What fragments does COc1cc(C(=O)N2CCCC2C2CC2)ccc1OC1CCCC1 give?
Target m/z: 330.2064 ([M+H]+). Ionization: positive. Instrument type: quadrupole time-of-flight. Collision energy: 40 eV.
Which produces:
Ion m/z,Relative intensity,ion
151.0396,100,C8H7O3+
123.0442,9,C7H7O2+
112.1126,6,C7H14N+
95.0858,5,C7H11+
262.1445,4,C15H20NO3+
Collision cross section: 188.0
